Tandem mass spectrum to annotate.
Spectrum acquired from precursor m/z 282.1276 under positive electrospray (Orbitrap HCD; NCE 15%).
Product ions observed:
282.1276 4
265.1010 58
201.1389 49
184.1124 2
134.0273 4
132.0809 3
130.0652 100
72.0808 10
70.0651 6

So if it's [M+H]+, the molecule itself is 282.1276 - 1.0073 = 281.1203 Da.
With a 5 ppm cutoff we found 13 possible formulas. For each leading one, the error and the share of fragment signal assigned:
C21H15N -0.4 ppm, 77%
C11H13F2N7 +1.0 ppm, 79%
C13H19N3O2S +1.9 ppm, 100%
C8H14F3N7O -3.1 ppm, 54%
C18H16FNO -4.5 ppm, 52%
Top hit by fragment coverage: C13H19N3O2S [+1.9 ppm, RDBE 6]
With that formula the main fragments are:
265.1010 C13H17N2O2S+, loss of ammonia (H3N)
134.0273 C4H8NO2S+, loss of C9H12N2
130.0652 C9H8N+, loss of C4H12N2O2S
72.0808 C4H10N+, loss of C9H10N2O2S
70.0651 C4H8N+, loss of C9H12N2O2S; pyrrolinium (proline/pyrrolidine immonium)
Parts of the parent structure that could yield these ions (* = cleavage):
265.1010 *C1c2ccccc2CC1NS(=O)(=O)N1CCCC1
134.0273 *S(=O)(=O)N1CCCC1
130.0652 *C1Cc2ccccc2C1N
72.0808 *N1CCCC1
Formula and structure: C13H19N3O2S; NC1c2ccccc2CC1NS(=O)(=O)N1CCCC1
Heads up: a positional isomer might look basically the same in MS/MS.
